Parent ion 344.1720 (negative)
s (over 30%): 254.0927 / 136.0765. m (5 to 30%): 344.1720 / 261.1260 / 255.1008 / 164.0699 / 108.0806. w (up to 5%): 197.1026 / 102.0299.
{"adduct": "[M-H]-", "formula": "C17H23N5O3", "precursor_ion": "C17H22N5O3-", "smiles": "COC1CC(c2nncn2C)N(C(=O)c2cc(O)nc(C(C)C)c2)C1", "instrument": "Bruker timsTOF Pro 2", "collision_energy": "40 eV", "ccs": "202.2"}
